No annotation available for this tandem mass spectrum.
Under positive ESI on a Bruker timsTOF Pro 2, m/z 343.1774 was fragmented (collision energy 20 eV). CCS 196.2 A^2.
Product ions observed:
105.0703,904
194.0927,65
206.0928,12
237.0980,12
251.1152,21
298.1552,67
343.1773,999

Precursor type [M+H]+; M(neutral) = 343.1774 - 1.0073 = 342.1701 Da.
There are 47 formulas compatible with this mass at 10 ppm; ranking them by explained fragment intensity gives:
C15H23FN4O4 -0.6 ppm, 100%
C11H22N10OS +0.7 ppm, 100%
C18H22N4O3 +2.7 ppm, 100%
Fragment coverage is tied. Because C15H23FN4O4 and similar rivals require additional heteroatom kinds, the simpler C18H22N4O3 is chosen (+2.7 ppm; RDBE 10).
Assign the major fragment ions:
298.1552 C17H20N3O2+, loss of formamide (or NH3 + CO) (CH3NO)
194.0927 C9H12N3O2+, loss of C9H11NO
105.0703 C8H9+, loss of C10H14N4O3
Which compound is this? N'-[(2-methylphenyl)methyl]-N-{1-[(oxolan-2-yl)methyl]-1H-pyrazol-4-yl}ethanediamide, C18H22N4O3, SMILES Cc1ccccc1CNC(=O)C(=O)Nc1cnn(CC2CCCO2)c1.
